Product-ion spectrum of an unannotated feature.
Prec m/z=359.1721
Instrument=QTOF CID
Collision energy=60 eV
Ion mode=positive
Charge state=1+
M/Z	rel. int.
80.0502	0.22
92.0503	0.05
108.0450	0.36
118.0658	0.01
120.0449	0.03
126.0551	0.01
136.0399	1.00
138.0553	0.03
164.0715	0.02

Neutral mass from [M+H]+: 359.1721 - 1.0073 = 358.1648 Da.
There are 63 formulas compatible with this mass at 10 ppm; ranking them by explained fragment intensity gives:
C11H22N10O2S +0.1 ppm, 100%
C15H23FN4O5 -1.2 ppm, 100%
C18H22N4O4 +2.0 ppm, 100%
C16H27N2O5P -2.6 ppm, 100%
Parsimony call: C18H22N4O4 (+2.0 ppm, RDBE 10) beats C11H22N10O2S, which covers the fragments equally but needs more heteroatom kinds.
Peak-by-peak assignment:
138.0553 C7H8NO2+, loss of C11H15N3O2
136.0399 C7H6NO2+, loss of C11H17N3O2
108.0450 C6H6NO+, loss of C12H17N3O3
92.0503 C6H6N+, loss of C12H17N3O4
80.0502 C5H6N+, loss of C13H17N3O4
Fragments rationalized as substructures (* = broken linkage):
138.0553 *C(=O)N1CC2COCC2(*)C1
136.0399 *Oc1nc(C)ccc1C(*)=O
108.0450 *Oc1nc(C)ccc1*
92.0503 *c1ccc(C)nc1*
In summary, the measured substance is CCOc1nc(C)ccc1C(=O)N1CC2COCC2(c2nnc(C)o2)C1, of composition C18H22N4O4.
